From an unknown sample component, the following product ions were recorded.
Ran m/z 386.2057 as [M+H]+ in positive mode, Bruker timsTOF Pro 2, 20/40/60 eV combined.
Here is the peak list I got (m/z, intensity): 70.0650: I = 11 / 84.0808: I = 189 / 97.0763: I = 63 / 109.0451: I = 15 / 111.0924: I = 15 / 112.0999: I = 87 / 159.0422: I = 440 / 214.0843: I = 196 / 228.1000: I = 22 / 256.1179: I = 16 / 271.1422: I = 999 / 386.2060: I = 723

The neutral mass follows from [M+H]+ as 386.2057 - 1.0073 = 385.1984 Da.
Formula: C19H26F3N3O2, +1.8 ppm, RDBE 7 (one of 62 candidates at 10 ppm).
So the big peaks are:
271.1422 C14H18F3N2+, loss of C5H9NO2
214.0843 C11H11F3N+, loss of C8H16N2O2
159.0422 C8H6F3+, loss of C11H21N3O2
112.0999 C6H12N2+, loss of C13H15F3NO2
84.0808 C5H10N+, loss of C14H17F3N2O2
With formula C19H26F3N3O2, the structure that explains the spectrum is CC(C(=O)N1CCOCC1)N1CCN(Cc2cccc(C(F)(F)F)c2)CC1.
